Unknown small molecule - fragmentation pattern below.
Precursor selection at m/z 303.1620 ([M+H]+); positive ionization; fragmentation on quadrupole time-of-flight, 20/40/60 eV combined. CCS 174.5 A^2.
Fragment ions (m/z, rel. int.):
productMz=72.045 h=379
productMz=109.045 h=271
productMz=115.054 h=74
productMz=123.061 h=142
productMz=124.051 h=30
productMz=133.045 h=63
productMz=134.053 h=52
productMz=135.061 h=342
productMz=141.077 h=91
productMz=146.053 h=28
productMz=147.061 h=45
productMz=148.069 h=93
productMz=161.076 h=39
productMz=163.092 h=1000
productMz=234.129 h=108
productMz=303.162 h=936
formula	C16H19FN4O
smiles	CC1CCc2c(F)cccc2C1NC(=O)CCn1cncn1
